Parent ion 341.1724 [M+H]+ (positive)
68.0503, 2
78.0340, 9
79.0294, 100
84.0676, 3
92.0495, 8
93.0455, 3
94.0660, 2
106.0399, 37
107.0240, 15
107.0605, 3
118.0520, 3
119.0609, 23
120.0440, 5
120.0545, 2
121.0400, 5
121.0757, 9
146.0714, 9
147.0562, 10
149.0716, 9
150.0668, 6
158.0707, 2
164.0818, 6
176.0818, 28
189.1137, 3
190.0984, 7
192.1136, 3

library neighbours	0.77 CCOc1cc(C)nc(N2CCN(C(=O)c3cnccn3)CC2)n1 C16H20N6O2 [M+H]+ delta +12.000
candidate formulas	C17H20N6O2 (+1.0 ppm), C14H24ClF3N4 (+2.8 ppm), C14H26F2N2O3S (+5.6 ppm), C17H25FN2O2S (+9.0 ppm); 47 CHNOPSFCl formulas within 10 ppm
formula	C17H20N6O2
smiles	CCNC(=O)c1ccc(N2CCN(C(=O)c3cnccn3)CC2)nc1
instrument	Bruker timsTOF Pro 2
collision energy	60 eV
ccs	182.0
